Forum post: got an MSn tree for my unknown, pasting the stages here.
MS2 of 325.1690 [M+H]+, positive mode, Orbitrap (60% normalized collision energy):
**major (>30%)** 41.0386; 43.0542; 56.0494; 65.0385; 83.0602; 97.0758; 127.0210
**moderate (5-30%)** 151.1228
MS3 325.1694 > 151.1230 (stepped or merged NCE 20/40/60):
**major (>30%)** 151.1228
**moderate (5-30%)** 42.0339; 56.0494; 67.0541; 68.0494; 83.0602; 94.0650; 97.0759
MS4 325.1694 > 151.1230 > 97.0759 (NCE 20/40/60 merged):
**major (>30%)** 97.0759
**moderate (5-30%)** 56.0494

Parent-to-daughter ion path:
C15H25N4O2S+ -(C6H10N2O2S)-> C9H15N2+ -(C4H6)-> C5H9N2+
{"formula": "C15H24N4O2S", "smiles": "CCCc1nnsc1C(=O)N1CCN(CC(O)C2CC2)CC1"}
